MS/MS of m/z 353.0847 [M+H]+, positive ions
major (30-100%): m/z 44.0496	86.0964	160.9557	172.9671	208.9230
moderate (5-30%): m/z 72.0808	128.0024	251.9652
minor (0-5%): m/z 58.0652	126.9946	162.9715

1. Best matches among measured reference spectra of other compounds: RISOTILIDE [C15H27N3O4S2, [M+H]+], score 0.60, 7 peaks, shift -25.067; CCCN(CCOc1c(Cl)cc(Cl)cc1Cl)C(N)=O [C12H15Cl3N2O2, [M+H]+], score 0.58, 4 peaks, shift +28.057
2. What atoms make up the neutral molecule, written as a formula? C14H22Cl2N2O2S
3. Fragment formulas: 251.9652 C8H8Cl2NO2S+, 208.9230 C6H3Cl2O2S+, 86.0964 C5H12N+, 72.0808 C4H10N+, 44.0496 C2H6N+
4. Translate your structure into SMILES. CC(C)NCCN(C(C)C)S(=O)(=O)c1ccc(Cl)cc1Cl
5. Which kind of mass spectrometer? Orbitrap ID-X
6. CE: NCE 60
